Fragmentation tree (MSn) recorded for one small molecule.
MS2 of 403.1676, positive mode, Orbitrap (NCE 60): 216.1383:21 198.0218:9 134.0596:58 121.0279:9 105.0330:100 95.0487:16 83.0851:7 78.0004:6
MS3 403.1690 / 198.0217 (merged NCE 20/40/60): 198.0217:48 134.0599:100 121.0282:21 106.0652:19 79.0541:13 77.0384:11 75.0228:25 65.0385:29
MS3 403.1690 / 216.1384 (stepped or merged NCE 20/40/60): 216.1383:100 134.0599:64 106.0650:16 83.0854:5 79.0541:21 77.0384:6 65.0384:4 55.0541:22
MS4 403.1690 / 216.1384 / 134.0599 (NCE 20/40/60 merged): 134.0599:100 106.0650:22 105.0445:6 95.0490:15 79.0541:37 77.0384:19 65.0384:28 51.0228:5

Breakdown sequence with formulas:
C21H27N2O4S+, minus C13H19NO gives C8H8NO3S+
{"adduct": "[M+H]+", "formula": "C21H26N2O4S", "smiles": "COc1ccccc1NC(=O)c1ccc(S(=O)(=O)N(C)C2CCCCC2)cc1"}
